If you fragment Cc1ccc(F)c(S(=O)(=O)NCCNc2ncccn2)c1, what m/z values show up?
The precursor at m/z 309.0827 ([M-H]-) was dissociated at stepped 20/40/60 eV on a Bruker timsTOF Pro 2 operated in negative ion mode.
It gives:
mass	rel. int.	assignment
77.9660	20	NO2S-
94.0418	50
109.0485	2
124.0558	10
155.0170	23	C7H7O2S-
168.0122	13	C7H6NO2S-
188.0190	77	C7H7FNO2S-
289.0765	56	C13H13N4O2S-
309.0828	100	C13H14FN4O2S-
